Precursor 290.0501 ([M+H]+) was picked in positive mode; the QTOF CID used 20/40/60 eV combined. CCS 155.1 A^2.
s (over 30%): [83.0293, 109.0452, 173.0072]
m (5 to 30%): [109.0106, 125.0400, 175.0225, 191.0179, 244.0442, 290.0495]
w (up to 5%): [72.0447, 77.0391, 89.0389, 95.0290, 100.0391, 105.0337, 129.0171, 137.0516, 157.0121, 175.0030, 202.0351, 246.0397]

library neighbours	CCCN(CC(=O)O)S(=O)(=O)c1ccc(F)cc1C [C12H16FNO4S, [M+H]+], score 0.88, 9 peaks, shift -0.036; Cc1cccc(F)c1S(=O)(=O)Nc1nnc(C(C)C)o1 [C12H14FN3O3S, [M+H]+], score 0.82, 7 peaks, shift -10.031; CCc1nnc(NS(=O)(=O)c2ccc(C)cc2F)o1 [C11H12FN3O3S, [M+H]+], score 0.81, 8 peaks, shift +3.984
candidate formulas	C10H11NO9 (-1.9 ppm), C7H8F5N5S (+2.7 ppm), C11H12FNO5S (+2.8 ppm), C7H11F3N3O4P (-3.8 ppm); 46 CHNOPSFCl formulas within 10 ppm
formula	C11H12FNO5S
precursor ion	C11H13FNO5S+
smiles	Cc1cccc(F)c1S(=O)(=O)N1CC(O)(C(=O)O)C1
